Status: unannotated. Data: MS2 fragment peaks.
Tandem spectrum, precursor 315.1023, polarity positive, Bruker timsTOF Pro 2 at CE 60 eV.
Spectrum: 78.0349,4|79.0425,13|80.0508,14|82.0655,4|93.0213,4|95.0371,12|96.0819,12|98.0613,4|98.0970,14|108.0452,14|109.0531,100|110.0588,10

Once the [M+H]+ adduct is accounted for, M = 315.1023 - 1.0073 = 314.0950 Da.
Of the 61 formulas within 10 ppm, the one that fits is C13H18N2O5S (+4.4 ppm, RDBE 6).
Fragment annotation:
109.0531 C6H7NO+, loss of C7H12NO4S
108.0452 C6H6NO+, loss of C7H13NO4S
98.0970 C6H12N+, loss of C7H7NO5S
96.0819 C6H10N+, loss of C7H9NO5S
95.0371 C5H5NO+, loss of C8H14NO4S
82.0655 C5H8N+, loss of C8H11NO5S
80.0508 C5H6N+, loss of C8H13NO5S
79.0425 C5H5N+, loss of C8H14NO5S
78.0349 C5H4N+, loss of C8H15NO5S
Spectrum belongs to 1-[(5-methoxypyridin-3-yl)sulfonyl]-3-methylpiperidine-2-carboxylic acid (C13H18N2O5S); structure given as C1CCN(S(=O)(=O)c2cncc(OC)c2)C(C(=O)O)C1C.
